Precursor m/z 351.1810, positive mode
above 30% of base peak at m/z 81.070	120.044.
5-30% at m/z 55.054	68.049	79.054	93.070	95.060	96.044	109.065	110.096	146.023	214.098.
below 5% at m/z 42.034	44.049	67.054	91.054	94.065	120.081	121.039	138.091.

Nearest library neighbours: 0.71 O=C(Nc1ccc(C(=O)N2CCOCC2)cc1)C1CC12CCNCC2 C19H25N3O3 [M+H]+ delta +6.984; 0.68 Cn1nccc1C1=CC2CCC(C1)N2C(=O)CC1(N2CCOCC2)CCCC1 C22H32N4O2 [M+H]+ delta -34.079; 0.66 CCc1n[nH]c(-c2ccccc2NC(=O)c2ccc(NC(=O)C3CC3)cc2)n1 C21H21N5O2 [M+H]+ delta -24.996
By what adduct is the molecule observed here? [M+H]+
Which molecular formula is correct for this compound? C20H22N4O2
Predicted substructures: amide, secondary amine, benzene ring, pyridine, piperidine
Proposed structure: O=C(Nc1cccnc1)c1ccc(NC(=O)C2CC23CCNCC3)cc1
MS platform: Orbitrap ID-X
CE: NCE 60%
